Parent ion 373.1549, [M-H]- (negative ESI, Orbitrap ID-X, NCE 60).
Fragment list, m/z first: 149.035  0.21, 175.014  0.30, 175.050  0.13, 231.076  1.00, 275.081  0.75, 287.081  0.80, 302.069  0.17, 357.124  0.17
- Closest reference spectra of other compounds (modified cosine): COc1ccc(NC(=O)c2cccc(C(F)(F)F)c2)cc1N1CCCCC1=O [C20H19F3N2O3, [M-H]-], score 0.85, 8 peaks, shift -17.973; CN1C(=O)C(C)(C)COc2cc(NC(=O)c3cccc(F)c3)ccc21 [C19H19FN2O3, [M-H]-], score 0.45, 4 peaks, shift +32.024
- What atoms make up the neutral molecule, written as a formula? C23H22N2O3
- Composition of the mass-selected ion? C23H21N2O3-
- Please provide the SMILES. c1c(NC(=O)c2cccc3ccccc23)ccc(N2CCCCC2=O)c1OC
